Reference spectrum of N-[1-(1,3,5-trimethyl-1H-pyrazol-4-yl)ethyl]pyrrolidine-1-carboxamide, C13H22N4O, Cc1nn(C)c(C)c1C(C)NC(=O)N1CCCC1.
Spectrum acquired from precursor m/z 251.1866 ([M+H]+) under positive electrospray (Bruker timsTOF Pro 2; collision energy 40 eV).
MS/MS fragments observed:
70.0291=10 C3H4NO+
70.0651=2 C4H8N+
80.0500=3 C5H6N+
81.0572=4 C5H7N+
96.0810=3
98.0602=13 C5H8NO+
109.0761=2 C6H9N2+
111.0922=62 C6H11N2+
122.0840=3 C7H10N2+
137.1079=100 C8H13N2+
180.1135=26 C9H14N3O+
CCS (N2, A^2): 162.2
